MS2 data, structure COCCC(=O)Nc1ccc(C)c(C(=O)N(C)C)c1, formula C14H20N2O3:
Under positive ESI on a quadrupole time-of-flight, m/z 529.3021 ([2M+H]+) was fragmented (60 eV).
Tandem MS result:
72.045;38% (C3H6NO+), 134.061;15% (C8H8NO+), 177.104;3% (C10H13N2O+), 179.118;100% (C10H15N2O+), 192.102;8% (C11H14NO2+), 220.097;42% (C12H14NO3+)
CCS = 220.5
